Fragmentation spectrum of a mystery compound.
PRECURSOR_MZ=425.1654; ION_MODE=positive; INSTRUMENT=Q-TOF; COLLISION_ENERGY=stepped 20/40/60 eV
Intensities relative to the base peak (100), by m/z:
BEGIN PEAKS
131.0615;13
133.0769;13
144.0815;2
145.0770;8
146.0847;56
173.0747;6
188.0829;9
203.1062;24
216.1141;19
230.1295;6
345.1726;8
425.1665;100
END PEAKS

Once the [M+H]+ adduct is accounted for, M = 425.1654 - 1.0073 = 424.1581 Da.
Taking C22H24N4O3S from the 191 candidates at 10 ppm (+2.9 ppm error, RDBE 13).
Breaking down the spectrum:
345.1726 C21H21N4O+, loss of CH4O2S
230.1295 C13H16N3O+, loss of C9H9NO2S
216.1141 C12H14N3O+, loss of C10H11NO2S
188.0829 C10H10N3O+, loss of C12H15NO2S
146.0847 C9H10N2+, loss of C13H15N2O3S
145.0770 C9H9N2+, loss of C13H16N2O3S
133.0769 C8H9N2+, loss of C14H16N2O3S
131.0615 C8H7N2+, loss of C14H18N2O3S
Which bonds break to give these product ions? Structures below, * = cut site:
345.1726 *Cc1nc2ccccc2n1CC(=O)NCCCn1ccc2ccccc21
230.1295 *CCCNC(=O)Cn1c(C*)nc2ccccc21
146.0847 *Cc1nc2ccccc2n1C*
145.0770 *Cc1nc2ccccc2n1C*
All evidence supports C22H24N4O3S with the connectivity CS(=O)(=O)Cc1nc2ccccc2n1CC(=O)NCCCn1ccc2ccccc21.
